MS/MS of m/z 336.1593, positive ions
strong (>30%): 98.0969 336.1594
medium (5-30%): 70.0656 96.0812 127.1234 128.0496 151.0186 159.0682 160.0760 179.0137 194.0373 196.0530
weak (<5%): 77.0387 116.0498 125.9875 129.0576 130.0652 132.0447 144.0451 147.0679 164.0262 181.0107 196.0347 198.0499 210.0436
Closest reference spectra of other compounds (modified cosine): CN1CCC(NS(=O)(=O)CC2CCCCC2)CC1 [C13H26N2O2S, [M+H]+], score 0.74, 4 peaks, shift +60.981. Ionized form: [M+H]+. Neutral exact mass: 335.1513. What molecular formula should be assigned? C16H22ClN5O. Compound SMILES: COc1ccc(Cl)c(-n2cc(CNC3CCN(C)CC3)nn2)c1. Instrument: Bruker timsTOF Pro 2. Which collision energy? stepped 20/40/60 eV. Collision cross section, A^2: 179.2.
